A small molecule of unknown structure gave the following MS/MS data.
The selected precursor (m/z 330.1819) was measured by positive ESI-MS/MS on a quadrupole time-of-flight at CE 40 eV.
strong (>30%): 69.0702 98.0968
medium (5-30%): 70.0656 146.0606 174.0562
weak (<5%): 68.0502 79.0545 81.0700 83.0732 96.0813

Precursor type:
[M+H]+
Formula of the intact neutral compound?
C18H23N3O3
Assigned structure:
COc1ccc(-c2cc(C(=O)N(C)C3CCNCC3C)on2)cc1
